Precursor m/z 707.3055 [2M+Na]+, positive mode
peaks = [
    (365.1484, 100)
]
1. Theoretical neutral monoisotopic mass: 342.1580
2. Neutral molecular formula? C19H22N2O4
3. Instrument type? Bruker timsTOF Pro 2
4. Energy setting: 60 eV
5. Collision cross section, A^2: 260.0
